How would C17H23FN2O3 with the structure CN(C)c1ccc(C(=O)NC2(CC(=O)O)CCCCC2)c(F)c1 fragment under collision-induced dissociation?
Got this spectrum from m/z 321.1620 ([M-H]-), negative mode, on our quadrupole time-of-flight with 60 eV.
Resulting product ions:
118.0651	100
138.0751	8
139.0763	4
